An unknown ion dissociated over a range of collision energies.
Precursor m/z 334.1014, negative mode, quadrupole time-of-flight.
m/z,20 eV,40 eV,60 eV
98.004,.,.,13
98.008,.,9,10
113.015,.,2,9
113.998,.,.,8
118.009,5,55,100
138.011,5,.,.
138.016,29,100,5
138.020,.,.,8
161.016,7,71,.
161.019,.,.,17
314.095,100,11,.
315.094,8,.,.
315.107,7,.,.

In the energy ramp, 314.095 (C16H13FN3O3-) starts as the base peak and 118.009 (C7HFN-) ends as it.
ADDUCT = [M-H]-
FRAGMENTS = 314.095 C16H13FN3O3-; 161.016 C8H2FN2O-; 138.016 C7H2F2N-; 118.009 C7HFN-; 98.004 C7N-
FORMULA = C16H15F2N3O3
SMILES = N#Cc1cc(F)c(C(=O)N2CC3COCCC3(C(N)=O)C2)c(F)c1
